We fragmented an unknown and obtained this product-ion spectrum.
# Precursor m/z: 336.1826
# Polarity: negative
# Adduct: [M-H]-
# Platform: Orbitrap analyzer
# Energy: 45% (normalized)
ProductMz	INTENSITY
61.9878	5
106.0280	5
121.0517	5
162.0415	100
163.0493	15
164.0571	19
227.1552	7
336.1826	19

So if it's [M-H]-, the molecule itself is 336.1826 + 1.0073 = 337.1899 Da.
11 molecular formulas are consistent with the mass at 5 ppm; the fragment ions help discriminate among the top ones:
C19H23N5O -1.1 ppm, 97%
C11H25ClFN9 -2.0 ppm, 90%
C16H24FN5O2 -4.5 ppm, 97%
Equal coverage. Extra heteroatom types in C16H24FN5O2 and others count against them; C19H23N5O stands (-1.1 ppm, RDBE 11).
Fragment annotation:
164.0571 C6H6N5O-, loss of C13H16
163.0493 C6H5N5O-, loss of C13H17
162.0415 C6H4N5O-, loss of C13H18
106.0280 C4H2N4-, loss of C15H20NO
The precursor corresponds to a C19H23N5O species with structure Cc1ccc(C2(CNc3nc4[nH]ncc4c(=O)[nH]3)CCCC2)c(C)c1.
